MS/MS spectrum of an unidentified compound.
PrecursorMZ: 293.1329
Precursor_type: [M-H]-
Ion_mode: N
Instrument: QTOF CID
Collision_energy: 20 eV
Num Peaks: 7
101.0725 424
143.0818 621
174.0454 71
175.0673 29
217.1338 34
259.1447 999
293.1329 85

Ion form [M-H]-; neutral M computed as 293.1329 + 1.0073 = 294.1402.
A 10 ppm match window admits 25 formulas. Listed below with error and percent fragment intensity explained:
C15H22N2O2S -0.1 ppm, 100%
C12H23FN2O3S -4.0 ppm, 99%
C8H19FN8OS +5.2 ppm, 100%
Candidate C15H22N2O2S preferred (-0.1 ppm, RDBE 6); candidates such as C8H19FN8OS achieve the same coverage only with more heteroatom kinds.
Fragment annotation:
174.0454 C6H10N2O2S-, loss of C9H11
143.0818 C6H11N2O2-, loss of C9H10S
101.0725 C4H9N2O-, loss of C11H12OS
This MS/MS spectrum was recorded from CC(=O)NCCNC(=O)CSCc1cc(C)ccc1C, which has the formula C15H22N2O2S.
